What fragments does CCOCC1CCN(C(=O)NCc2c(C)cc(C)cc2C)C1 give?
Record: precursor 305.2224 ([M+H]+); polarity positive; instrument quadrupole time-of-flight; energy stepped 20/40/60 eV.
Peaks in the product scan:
mz: 156.102 relInt: 100, mz: 133.102 relInt: 74, mz: 130.123 relInt: 15, mz: 105.070 relInt: 14, mz: 185.129 relInt: 13, mz: 84.081 relInt: 11, mz: 112.076 relInt: 11, mz: 91.055 relInt: 8, mz: 128.071 relInt: 6, mz: 117.070 relInt: 6, mz: 118.077 relInt: 4, mz: 115.055 relInt: 4, mz: 305.222 relInt: 3, mz: 77.039 relInt: 3, mz: 131.086 relInt: 3, mz: 110.061 relInt: 2
Collision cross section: 177.2
